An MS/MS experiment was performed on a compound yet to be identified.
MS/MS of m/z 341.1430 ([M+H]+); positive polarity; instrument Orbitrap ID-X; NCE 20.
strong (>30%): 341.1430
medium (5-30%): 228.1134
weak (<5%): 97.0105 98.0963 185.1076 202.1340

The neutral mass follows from [M+H]+ as 341.1430 - 1.0073 = 340.1357 Da.
Of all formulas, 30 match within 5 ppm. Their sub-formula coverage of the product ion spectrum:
C18H20N4OS -0.2 ppm, 100%
C10H22ClFN8S -1.0 ppm, 100%
C10H24N6O3S2 +1.7 ppm, 95%
C15H21FN4O2S -3.5 ppm, 100%
Fragment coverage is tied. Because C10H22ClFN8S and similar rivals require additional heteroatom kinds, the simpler C18H20N4OS is chosen (-0.2 ppm; RDBE 11).
Can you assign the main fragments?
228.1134 C13H14N3O+, loss of C5H7NS
97.0105 C5H5S+, loss of C13H16N4O
Annotation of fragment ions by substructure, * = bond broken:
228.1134 *C(=O)NCCc1ccc(-c2ccnn2C)cc1
97.0105 *Cc1cccs1
Result: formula C18H20N4OS, SMILES N(Cc1cccs1)C(=O)NCCc1ccc(-c2ccnn2C)cc1
